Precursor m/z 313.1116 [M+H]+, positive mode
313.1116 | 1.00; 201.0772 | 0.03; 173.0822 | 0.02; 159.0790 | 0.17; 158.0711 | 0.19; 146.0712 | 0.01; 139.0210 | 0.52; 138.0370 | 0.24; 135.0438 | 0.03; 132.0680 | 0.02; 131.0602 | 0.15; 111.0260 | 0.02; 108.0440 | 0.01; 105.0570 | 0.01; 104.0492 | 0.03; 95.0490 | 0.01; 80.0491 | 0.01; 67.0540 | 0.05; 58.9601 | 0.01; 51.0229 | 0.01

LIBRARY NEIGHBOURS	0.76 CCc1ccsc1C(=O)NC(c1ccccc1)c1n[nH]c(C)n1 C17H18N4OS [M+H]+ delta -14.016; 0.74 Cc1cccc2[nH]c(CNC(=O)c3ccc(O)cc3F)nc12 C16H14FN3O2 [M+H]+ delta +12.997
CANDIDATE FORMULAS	C16H16N4OS (-0.5 ppm), C8H20N6O3S2 (+1.6 ppm), C18H17ClN2O (+4.4 ppm), C11H11F3N8 (-5.0 ppm); 26 CHNOPSFCl formulas within 5 ppm
FORMULA	C16H16N4OS
FRAGMENTS	158.0711 C9H8N3+, 139.0210 C7H7OS+, 138.0370 C7H8NS+
SMILES	Cc1cc(C(=O)NCc2ccc(-n3ccnc3)nc2)sc1C
INSTRUMENT	Orbitrap ID-X, MSn scans merged into one pseudo-MS2
COLLISION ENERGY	merged NCE 15/20/40/60
